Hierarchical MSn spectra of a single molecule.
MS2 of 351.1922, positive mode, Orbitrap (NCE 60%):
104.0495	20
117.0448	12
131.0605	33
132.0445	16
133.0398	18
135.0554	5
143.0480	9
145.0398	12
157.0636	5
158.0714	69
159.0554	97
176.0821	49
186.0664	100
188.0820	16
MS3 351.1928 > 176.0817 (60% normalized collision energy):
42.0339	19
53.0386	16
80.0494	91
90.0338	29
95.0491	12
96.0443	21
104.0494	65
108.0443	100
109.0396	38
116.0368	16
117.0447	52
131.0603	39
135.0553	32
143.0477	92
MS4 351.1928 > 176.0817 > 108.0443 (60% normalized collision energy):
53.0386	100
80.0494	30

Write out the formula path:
C19H23N6O+ -(C10H13N3)-> C9H10N3O+ -(C3H4N2)-> C6H6NO+
1. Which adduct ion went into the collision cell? [M+H]+
2. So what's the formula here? C19H22N6O
3. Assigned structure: Cn1cc(-c2ncccc2C(=O)N2CCC(c3ccnn3C)CC2)cn1
